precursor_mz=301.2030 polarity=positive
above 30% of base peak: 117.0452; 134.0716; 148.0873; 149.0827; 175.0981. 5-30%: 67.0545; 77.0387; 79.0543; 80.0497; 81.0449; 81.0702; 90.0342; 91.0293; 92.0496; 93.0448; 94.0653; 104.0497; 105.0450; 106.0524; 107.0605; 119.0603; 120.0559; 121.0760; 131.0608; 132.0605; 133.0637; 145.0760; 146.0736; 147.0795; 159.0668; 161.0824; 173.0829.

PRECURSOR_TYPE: [M+H]+. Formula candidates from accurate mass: C9H26ClFN8 (+1.4 ppm), C14H25FN4O2 (-1.4 ppm), C17H24N4O (+2.4 ppm), C11H26F2N4O3 (-5.2 ppm); 11 CHNOPSFCl formulas within 10 ppm. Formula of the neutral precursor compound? C17H24N4O. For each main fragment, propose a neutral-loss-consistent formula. 175.0981 C9H11N4+, 149.0827 C7H9N4+, 148.0873 C8H10N3+, 134.0716 C7H8N3+, 117.0452 C7H5N2+. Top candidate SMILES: O1CCN(c2nnc(C)c(C)c2C#N)CC1C1CCCCC1. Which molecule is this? 3-(2-cyclohexylmorpholin-4-yl)-5,6-dimethylpyridazine-4-carbonitrile. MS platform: Bruker timsTOF Pro 2. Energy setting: 60 eV. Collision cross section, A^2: 177.4.
